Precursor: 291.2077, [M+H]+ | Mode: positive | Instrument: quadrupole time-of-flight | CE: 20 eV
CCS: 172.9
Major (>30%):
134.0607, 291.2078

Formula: C17H26N2O2
Rdbe: 6
Smiles: c1cccc(NC)c1C(=O)NCC1CCCOC1C(C)C
